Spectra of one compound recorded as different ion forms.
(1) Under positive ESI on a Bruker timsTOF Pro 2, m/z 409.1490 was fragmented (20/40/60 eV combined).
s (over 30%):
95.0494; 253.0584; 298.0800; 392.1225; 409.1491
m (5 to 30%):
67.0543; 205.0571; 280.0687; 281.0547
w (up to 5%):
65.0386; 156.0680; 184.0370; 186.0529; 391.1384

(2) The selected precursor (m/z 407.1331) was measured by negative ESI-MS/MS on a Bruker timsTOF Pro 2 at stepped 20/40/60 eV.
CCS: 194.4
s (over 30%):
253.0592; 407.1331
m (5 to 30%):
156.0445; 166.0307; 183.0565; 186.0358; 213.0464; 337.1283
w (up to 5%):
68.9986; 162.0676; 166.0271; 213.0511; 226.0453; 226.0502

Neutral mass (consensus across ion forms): 408.1417 from 409.1490 as [M+H]+, 408.1404 from 407.1331 as [M-H]-
{"formula": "C19H19F3N4O3", "fragments": "from the [M+H]+ precursor, 392.1225 C19H17F3N3O3+; 298.0800 C13H11F3N3O2+; 281.0547 C13H8F3N2O2+; 253.0584 C12H8F3N2O+; 95.0494 C6H7O+", "smiles": "Cc1cc(=O)c(C(=O)NC2CCCC2C(N)=O)nn1-c1ccccc1C(F)(F)F"}
